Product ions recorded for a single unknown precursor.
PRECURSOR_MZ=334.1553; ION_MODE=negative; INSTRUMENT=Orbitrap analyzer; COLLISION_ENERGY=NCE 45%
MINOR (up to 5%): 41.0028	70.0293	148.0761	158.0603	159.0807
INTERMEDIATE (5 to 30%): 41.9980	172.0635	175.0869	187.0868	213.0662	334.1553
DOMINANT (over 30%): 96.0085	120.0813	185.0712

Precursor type [M-H]-; M(neutral) = 334.1553 + 1.0073 = 335.1626 Da.
The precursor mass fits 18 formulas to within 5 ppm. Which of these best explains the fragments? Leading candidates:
C10H19F2N9O2 -1.2 ppm, 99%
C13H18FN9O +2.2 ppm, 78%
C20H21N3O2 -2.4 ppm, 100%
C20H21N3O2 explains the most fragment signal, so it is taken as the formula (-2.4 ppm, 12 rings plus double bonds).
Which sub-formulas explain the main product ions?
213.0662 C12H9N2O2-, loss of C8H11N
187.0868 C11H11N2O-, loss of C9H9NO
185.0712 C11H9N2O-, loss of C9H11NO
175.0869 C10H11N2O-, loss of C10H9NO
120.0813 C8H10N-, loss of C12H10N2O2
Portions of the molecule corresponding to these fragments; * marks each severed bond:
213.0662 *C(=O)Cn1[nH]c(-c2ccc(C)cc2)cc1=O
187.0868 *Cn1[nH]c(-c2ccc(C)cc2)cc1=O
185.0712 *Cn1[nH]c(-c2ccc(C)cc2)cc1=O
175.0869 *n1[nH]c(-c2ccc(C)cc2)cc1=O
Identified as N-(3,4-DIMETHYLPHENYL)-2-[3-(4-METHYLPHENYL)-5-OXO-2,5-DIHYDRO-1H-PYRAZOL-1-YL]ACETAMIDE (C20H21N3O2); SMILES: Cc1ccc(-c2cc(=O)n(CC(=O)Nc3ccc(C)c(C)c3)[nH]2)cc1
